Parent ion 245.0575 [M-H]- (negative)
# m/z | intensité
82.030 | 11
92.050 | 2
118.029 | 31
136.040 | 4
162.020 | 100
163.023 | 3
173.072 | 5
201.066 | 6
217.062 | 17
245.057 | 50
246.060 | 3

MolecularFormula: C12H10N2O4. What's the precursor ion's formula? C12H9N2O4-. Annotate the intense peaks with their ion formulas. 217.062 C11H9N2O3-; 201.066 C11H9N2O2-; 173.072 C10H9N2O-; 162.020 C8H4NO3-; 136.040 C7H6NO2-; 118.029 C7H4NO-; 82.030 C4H4NO-. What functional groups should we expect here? carboxylic acid; amide; benzene ring. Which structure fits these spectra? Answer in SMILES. O=C(Cc1ccon1)Nc1ccc(C(=O)O)cc1. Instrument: Bruker timsTOF Pro 2. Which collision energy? 20 eV. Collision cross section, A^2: 153.3.
